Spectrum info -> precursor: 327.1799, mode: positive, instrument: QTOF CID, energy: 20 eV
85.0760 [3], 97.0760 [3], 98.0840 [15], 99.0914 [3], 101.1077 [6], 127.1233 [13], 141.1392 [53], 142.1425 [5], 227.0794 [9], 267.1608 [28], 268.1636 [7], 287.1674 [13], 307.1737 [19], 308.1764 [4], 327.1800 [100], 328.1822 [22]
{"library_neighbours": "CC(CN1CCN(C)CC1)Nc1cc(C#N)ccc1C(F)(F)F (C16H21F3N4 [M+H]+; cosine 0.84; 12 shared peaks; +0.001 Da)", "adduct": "[M+H]+", "neutral_mass": "326.1718", "candidate_formulas": "C16H21F3N4 (+2.4 ppm), C13H23ClN8 (-2.4 ppm), C11H22N10S (-7.2 ppm), C13H30N2O3S2 (+8.7 ppm); 30 CHNOPSFCl formulas within 10 ppm", "formula": "C16H21F3N4", "fragments": "307.1737 C16H21F2N4+, 267.1608 C16H19N4+, 141.1392 C8H17N2+", "neutral_losses": "FH (hydrogen fluoride) to 307.1737", "smiles": "CC(CNc1ccc(C(F)(F)F)c(C#N)c1)N1CCN(C)CC1", "name": "5-{[2-(4-methylpiperazin-1-yl)propyl]amino}-2-(trifluoromethyl)benzonitrile"}
